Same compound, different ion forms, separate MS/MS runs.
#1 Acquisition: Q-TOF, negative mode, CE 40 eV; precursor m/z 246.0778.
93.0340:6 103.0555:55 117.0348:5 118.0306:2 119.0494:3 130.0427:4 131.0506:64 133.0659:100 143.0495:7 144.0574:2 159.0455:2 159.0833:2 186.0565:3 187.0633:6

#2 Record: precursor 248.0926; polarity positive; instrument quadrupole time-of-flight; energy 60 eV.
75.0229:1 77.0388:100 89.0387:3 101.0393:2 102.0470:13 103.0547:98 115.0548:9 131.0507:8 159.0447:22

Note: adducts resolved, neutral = 247.0851 from 246.0778 as [M-H]-, 247.0853 from 248.0926 as [M+H]+.
Question: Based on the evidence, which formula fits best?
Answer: C13H13NO4
Question: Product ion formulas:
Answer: from the [M-H]- precursor, 187.0633 C11H9NO2-; 143.0495 C10H7O-; 133.0659 C9H9O-; 131.0506 C9H7O-; 103.0555 C8H7-
Question: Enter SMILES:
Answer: Cc1c(C(=O)NC(C)C(=O)O)oc2ccccc12
Question: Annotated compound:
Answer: 2-[(3-methyl-1-benzofuran-2-yl)formamido]propanoic acid
